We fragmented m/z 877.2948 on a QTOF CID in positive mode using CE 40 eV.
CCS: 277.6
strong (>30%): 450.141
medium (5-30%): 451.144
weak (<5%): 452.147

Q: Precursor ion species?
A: [2M+Na]+
Q: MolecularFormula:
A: C20H21F4N3O3
